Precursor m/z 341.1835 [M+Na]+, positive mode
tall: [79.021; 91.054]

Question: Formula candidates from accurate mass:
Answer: C18H26N2O3 (-0.2 ppm), C11H26N8OS (-2.4 ppm), C13H27ClN6O (+2.5 ppm), C13H26F4N2O2 (+3.9 ppm), C11H23FN8O2 (+4.6 ppm); 9 CHNOPSFCl formulas within 5 ppm
Question: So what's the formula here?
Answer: C18H26N2O3
Question: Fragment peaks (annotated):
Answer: 91.054 C7H7+
Question: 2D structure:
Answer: O=C(Nc1ccccc1OCC1CCCO1)NC1CCCCC1
Question: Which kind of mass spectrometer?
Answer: Orbitrap ID-X
Question: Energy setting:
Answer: NCE 60%
